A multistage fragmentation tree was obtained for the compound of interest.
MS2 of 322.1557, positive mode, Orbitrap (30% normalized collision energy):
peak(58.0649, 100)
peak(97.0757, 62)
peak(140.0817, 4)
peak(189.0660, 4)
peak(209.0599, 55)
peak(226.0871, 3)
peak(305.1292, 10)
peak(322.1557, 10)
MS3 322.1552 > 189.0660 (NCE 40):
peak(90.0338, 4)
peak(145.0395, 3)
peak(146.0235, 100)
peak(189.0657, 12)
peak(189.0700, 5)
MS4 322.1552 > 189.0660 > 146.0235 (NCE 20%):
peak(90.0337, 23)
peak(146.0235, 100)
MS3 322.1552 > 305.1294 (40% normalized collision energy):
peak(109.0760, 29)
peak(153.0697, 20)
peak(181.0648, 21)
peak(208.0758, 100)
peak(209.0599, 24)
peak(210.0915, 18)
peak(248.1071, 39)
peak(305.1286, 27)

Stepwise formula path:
C19H20N3O2+ -(H3N)-> C19H17N2O2+
Adduct	[M+H]+
Formula	C19H19N3O2
Smiles	CNC(C)Cc1noc(-c2oc3c(ccc4ccccc43)c2C)n1
